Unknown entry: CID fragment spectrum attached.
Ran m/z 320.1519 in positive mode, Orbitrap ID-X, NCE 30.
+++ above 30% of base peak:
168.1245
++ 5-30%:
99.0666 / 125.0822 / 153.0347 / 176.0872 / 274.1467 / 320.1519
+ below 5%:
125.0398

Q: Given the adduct [M+H]+, what is the neutral mass? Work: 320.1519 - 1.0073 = 319.1446 Da.
16 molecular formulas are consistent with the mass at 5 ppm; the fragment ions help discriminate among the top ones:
C15H18FN5O2 +0.5 ppm, 100%
C12H19F2N5O3 -3.0 ppm, 91%
C10H19ClFN9 +3.2 ppm, 82%
C18H17N5O +4.1 ppm, 76%
Formula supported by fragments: C15H18FN5O2, +0.5 ppm, RDBE 9.
Here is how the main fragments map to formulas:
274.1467 C14H17FN5+, loss of formic acid (or H2O + CO) (CH2O2)
176.0872 C11H11FN+, loss of C4H8N4O2
168.1245 C7H14N5+, loss of C8H5FO2
153.0347 C8H6FO2+, loss of C7H13N5
125.0822 C5H9N4+, loss of C10H10FNO2
99.0666 C3H7N4+, loss of C12H12FNO2
Candidate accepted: Cn1cnnc1N1CCN(C(C(=O)O)c2ccc(F)cc2)CC1, C15H18FN5O2.
